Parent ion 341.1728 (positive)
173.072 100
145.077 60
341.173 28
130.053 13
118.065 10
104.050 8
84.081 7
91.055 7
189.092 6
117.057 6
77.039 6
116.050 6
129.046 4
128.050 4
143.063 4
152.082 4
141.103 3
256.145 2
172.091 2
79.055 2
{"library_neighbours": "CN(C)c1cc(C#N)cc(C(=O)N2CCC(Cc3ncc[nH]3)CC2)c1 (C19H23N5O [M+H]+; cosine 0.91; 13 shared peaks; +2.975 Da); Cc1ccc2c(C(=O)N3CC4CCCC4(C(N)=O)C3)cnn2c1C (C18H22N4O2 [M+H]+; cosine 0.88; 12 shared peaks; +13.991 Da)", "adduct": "[M+H]+", "formula": "C17H20N6O2", "precursor_ion": "C17H21N6O2+", "diagnostic_ions": "84.081 = tetrahydropyridinium (piperidine type), 77.039 = phenyl", "smiles": "CN(C)c1cc(C#N)cc(C(=O)N2CCCCC2c2nc(=O)[nH][nH]2)c1", "instrument": "Bruker timsTOF Pro 2", "collision_energy": "stepped 20/40/60 eV", "ccs": "187.7"}
